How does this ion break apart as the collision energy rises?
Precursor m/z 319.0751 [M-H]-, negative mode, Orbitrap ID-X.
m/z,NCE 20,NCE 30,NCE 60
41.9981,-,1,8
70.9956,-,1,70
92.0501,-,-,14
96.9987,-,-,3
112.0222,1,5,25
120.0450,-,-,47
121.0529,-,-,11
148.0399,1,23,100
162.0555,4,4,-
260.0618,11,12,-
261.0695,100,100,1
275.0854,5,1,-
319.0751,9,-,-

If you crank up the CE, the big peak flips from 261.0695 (C13H13N2O2S-) to 148.0399 (C8H6NO2-).
Peak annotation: 261.0695 C13H13N2O2S-; 260.0618 C13H12N2O2S-; 148.0399 C8H6NO2-; 121.0529 C7H7NO-; 120.0450 C7H6NO-; 112.0222 C5H6NS-; 92.0501 C6H6N-. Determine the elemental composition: C15H16N2O4S. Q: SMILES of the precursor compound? Cc1nc(C)c(C(=O)Nc2ccc(OCC(=O)O)cc2C)s1.
